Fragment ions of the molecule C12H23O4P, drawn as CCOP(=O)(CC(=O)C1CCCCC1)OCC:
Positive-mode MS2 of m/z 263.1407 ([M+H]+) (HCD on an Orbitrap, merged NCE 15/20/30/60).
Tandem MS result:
# INTENSE (over 30%)
79.054 [C6H7+] 107.085 [C8H11+] 189.067 [C8H14O3P+] 207.078 [C8H16O4P+] 235.109 [C10H20O4P+] 263.140 [C12H24O4P+]
# MODERATE (5 to 30%)
83.085 [C6H11+] 91.054 [C7H7+] 217.099 [C10H18O3P+]
# FAINT (up to 5%)
55.054 [C4H7+] 67.054 [C5H7+] 105.070 [C8H9+] 109.064 [C7H9O+] 124.999 163.039 245.130 [C12H22O3P+]
